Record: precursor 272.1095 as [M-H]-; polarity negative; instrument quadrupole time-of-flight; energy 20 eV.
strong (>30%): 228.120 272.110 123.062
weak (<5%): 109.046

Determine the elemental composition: C16H16FNO2
Give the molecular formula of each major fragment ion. 228.120 C15H15FN-; 123.062 C8H8F-
Propose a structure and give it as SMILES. c1(C(=O)O)ccc(CNCc2ccc(F)c(C)c2)cc1
